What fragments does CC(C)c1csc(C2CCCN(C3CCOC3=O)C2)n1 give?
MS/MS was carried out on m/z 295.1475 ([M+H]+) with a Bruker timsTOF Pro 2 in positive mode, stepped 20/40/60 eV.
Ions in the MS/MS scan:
# BIG PEAKS
295.149 [C15H23N2O2S+]
# MID-SIZE PEAKS
100.076 [C5H10NO+] / 128.071 [C6H10NO2+] / 154.069 [C8H12NS+] / 249.143 [C14H21N2S+]
# SMALL PEAKS
72.082 [C4H10N+] / 154.087 [C8H12NO2+] / 168.103 [C9H14NO2+] / 182.100 [C10H16NS+] / 194.100 [C11H16NS+] / 223.127 [C12H19N2S+] / 237.143 [C13H21N2S+]
CCS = 163.3
